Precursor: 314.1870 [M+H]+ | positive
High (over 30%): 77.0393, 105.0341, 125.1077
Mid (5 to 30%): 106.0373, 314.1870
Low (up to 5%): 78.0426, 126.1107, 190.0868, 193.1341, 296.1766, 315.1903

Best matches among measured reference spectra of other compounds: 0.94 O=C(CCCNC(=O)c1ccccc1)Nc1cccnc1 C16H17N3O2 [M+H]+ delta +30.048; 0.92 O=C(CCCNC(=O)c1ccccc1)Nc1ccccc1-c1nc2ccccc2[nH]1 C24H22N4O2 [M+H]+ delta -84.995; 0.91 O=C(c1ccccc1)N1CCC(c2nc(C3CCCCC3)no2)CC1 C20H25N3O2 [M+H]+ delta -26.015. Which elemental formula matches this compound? C18H23N3O2. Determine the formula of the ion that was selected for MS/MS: C18H24N3O2+. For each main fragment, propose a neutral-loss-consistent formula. 193.1341 C11H17N2O+; 125.1077 C7H13N2+; 105.0341 C7H5O+; 77.0393 C6H5+. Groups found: amide; benzene ring. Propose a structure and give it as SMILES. O=C(NCCCc1nc(C2CCCCC2)no1)c1ccccc1. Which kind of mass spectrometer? Bruker timsTOF Pro 2. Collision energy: 20/40/60 eV combined. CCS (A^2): 179.3.
